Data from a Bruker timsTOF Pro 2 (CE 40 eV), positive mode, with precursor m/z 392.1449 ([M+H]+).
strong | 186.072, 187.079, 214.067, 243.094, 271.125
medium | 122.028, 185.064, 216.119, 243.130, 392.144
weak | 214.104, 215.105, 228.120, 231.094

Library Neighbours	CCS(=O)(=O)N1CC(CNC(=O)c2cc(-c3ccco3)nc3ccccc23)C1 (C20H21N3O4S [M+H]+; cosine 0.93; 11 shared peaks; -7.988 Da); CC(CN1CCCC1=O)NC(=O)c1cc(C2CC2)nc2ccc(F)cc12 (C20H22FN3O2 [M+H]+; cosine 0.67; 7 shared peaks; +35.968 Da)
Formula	C19H22FN3O3S
Rdbe	10
Smiles	CCS(=O)(=O)N1CC(CNC(=O)c2cc(C3CC3)nc3ccc(F)cc23)C1
